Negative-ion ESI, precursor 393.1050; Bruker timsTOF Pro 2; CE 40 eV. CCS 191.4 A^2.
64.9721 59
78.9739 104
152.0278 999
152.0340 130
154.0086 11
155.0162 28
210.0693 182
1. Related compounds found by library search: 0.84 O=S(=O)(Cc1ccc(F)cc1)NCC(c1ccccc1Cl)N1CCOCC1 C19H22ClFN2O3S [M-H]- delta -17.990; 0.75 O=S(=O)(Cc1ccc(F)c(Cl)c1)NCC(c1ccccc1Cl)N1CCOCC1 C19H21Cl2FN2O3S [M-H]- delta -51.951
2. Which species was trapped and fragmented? [M-H]-
3. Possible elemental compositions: C19H23ClN2O3S (+1.2 ppm), C17H25ClFO5P (+2.7 ppm), C12H25F2N2O6PS (-4.1 ppm); 185 CHNOPSFCl formulas within 10 ppm
4. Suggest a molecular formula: C19H23ClN2O3S
5. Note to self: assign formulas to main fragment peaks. 210.0693 C11H13ClNO-; 152.0278 C8H7ClN-; 78.9739 HNO2S-; 64.9721 HO2S-
6. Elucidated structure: O=S(=O)(Cc1ccccc1)NCC(c1ccccc1Cl)N1CCOCC1
